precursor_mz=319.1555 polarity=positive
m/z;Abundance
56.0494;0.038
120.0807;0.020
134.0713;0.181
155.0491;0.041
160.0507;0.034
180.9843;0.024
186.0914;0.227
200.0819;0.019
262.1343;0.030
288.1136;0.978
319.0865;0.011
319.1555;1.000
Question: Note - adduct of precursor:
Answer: [M+H]+
Question: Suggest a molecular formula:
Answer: C19H18N4O
Question: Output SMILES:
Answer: CNC(=O)C1=C(C)Nc2nc3ccccc3n2C1c1ccccc1
Question: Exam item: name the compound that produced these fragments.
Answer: N,2-dimethyl-4-phenyl-1,4-dihydropyrimido[1,2-a]benzimidazole-3-carboxamide
Question: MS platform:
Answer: Orbitrap ID-X
Question: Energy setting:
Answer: NCE 20
